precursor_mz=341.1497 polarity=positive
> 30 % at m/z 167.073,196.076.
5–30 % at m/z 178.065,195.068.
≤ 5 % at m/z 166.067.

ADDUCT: [M+H]+
FORMULA: C19H20N2O4
FRAGMENTS: 196.076 C13H10NO+, 195.068 C13H9NO+, 178.065 C13H8N+, 167.073 C12H9N+, 166.067 C12H8N+
RDBE: 11
SMILES: C1(CC(=O)O)CN(C(=O)c2ccccc2Nc2ccccc2)CCO1
INSTRUMENT: Bruker timsTOF Pro 2
COLLISION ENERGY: 60 eV
CCS: 174.3
